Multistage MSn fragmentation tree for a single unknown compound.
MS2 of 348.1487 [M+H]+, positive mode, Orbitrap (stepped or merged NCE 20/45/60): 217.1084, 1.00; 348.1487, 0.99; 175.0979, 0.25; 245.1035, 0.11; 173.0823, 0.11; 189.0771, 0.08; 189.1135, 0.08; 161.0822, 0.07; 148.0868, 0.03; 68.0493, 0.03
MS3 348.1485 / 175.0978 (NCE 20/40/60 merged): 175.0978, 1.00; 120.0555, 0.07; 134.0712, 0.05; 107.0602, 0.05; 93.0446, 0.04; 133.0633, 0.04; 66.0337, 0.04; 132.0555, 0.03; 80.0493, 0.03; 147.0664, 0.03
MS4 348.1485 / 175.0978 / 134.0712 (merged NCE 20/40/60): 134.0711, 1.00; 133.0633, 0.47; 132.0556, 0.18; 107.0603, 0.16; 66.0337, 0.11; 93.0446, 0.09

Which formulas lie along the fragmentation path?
C16H22N5O2S+, minus C7H11NO2S gives C9H11N4+, minus C2H3N gives C7H8N3+
Q: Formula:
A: C16H21N5O2S
Q: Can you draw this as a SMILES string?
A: Cc1cc2c(N3CCOC(C(=O)N4CCSCC4)C3)nccn2n1
